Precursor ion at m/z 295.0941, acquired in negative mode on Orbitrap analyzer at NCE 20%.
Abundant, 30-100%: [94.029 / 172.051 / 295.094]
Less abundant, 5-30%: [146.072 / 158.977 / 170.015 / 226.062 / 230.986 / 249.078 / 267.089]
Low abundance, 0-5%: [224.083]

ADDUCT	[M-H]-
FORMULA	C14H12N6O2
FRAGMENTS	94.029 C5H4NO-
SMILES	N(C(=O)c1ccc(=O)[nH]c1)c1cccc(-n2nnnc2C)c1
NAME	6-hydroxy-N-[3-(5-methyl-1H-1,2,3,4-tetrazol-1-yl)phenyl]pyridine-3-carboxamide
